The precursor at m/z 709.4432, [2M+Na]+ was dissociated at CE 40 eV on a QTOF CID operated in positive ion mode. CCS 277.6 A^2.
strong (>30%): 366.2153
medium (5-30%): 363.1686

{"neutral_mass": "343.2260", "formula": "C20H29N3O2", "precursor_ion": "C40H58N6NaO4+", "fragments": "366.2153 C20H29N3NaO2+"}
